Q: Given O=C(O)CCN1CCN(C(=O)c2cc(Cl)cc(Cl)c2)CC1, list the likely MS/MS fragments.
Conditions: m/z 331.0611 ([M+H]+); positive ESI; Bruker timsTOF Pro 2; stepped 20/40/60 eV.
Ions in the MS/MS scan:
105.0705 17
108.9844 10
144.9610 55
172.9573 100
183.0767 10
215.9982 10
242.0140 12
271.0404 57
288.0194 11
331.0615 78
CCS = 180.3
